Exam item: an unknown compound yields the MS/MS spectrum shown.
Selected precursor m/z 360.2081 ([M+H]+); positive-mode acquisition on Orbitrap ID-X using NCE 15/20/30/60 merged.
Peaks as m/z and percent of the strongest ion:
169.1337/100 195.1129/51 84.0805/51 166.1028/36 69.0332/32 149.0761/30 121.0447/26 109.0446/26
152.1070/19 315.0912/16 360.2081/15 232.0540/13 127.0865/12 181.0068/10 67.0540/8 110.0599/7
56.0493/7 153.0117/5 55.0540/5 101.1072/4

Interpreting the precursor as [M+H]+ gives M = 360.2081 - 1.0073, i.e. 359.2008 Da.
Mass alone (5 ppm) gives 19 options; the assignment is C20H26FN3O2, error -0.2 ppm, RDBE 9.
Main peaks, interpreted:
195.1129 C10H15N2O2+, loss of C10H12FN
169.1337 C9H17N2O+, loss of C11H10FNO
166.1028 C10H13FN+, loss of C10H14N2O2
84.0805 C5H10N+, loss of C15H17FN2O2; tetrahydropyridinium (piperidine type)
69.0332 C4H5O+, loss of C16H22FN3O
Compound: O=C(NCC1(c2ccc(F)cc2)CC1)NC1CCN(C(=O)C2CC2)CC1; Formula: C20H26FN3O2
